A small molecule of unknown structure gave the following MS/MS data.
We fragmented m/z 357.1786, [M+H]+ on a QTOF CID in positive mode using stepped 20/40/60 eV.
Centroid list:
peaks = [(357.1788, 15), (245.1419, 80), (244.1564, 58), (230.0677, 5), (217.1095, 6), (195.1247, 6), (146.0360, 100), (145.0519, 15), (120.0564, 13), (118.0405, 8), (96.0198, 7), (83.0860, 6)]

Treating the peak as [M+H]+ leaves a neutral of 357.1786 - 1.0073 = 356.1713 Da.
formula_candidates=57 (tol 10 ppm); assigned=C16H20N8O2; error=+1.1 ppm; rdbe=11
Annotated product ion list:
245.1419 C13H17N4O+, loss of C3H4N4O
244.1564 C13H18N5+, loss of C3H3N3O2
217.1095 C11H13N4O+, loss of C5H8N4O
195.1247 C9H15N4O+, loss of C7H6N4O
146.0360 C7H4N3O+, loss of C9H17N5O
145.0519 C7H5N4+, loss of C9H16N4O2
120.0564 C6H6N3+, loss of C10H15N5O2
118.0405 C6H4N3+, loss of C10H17N5O2
96.0198 C3H2N3O+, loss of C13H19N5O
Substructure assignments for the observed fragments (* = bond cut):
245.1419 *CCC(NC(=O)c1cnc2cccnn12)C(C)C
217.1095 *C(NC(=O)c1cnc2cccnn12)C(C)C
195.1247 *C(CCNC(=O)c1c[nH]nn1)C(C)C
146.0360 *C(=O)c1cnc2cccnn12
Compound: N-[(3R)-4-methyl-1-[(1H-1,2,3-triazol-4-yl)formamido]pentan-3-yl]imidazo[1,2-b]pyridazine-3-carboxamide. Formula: C16H20N8O2. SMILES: CC(C)C(CCNC(=O)c1c[nH]nn1)NC(=O)c1cnc2cccnn12.
